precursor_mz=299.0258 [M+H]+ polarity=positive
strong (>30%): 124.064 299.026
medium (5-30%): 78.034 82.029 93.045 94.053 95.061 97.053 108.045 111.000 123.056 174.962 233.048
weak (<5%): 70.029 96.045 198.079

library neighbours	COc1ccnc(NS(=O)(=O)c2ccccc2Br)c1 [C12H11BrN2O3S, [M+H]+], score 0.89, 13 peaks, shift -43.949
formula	C12H11ClN2O3S
rdbe	8
groups	methoxy, sulfonamide, benzene ring, pyridine, aryl chloride
smiles	COc1ccnc(NS(=O)(=O)c2ccc(Cl)cc2)c1
name	4-chloro-N-(4-methoxypyridin-2-yl)benzene-1-sulfonamide
instrument	Bruker timsTOF Pro 2
collision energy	20/40/60 eV combined
ccs	164.9
